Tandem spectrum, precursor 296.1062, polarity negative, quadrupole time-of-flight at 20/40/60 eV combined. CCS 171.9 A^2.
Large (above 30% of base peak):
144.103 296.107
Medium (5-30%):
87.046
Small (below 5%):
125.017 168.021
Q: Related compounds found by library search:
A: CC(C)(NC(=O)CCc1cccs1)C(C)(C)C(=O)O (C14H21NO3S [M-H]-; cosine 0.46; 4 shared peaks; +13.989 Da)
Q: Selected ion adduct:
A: [M-H]-
Q: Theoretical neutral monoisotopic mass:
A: 297.1132
Q: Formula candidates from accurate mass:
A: C15H20ClNO3 (+1.0 ppm), C13H19N3O3S (-4.2 ppm), C16H15N3O3 (+7.2 ppm); 31 CHNOPSFCl formulas within 10 ppm
Q: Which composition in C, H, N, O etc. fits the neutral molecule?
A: C15H20ClNO3
Q: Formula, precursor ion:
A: C15H19ClNO3-
Q: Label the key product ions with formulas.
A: 144.103 C7H14NO2-; 125.017 C7H6Cl-; 87.046 C4H7O2-
Q: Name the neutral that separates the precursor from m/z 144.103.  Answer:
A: C8H5ClO
Q: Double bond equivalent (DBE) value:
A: 6
Q: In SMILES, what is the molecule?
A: CC(C)(NC(=O)Cc1cccc(Cl)c1)C(C)(C)C(=O)O
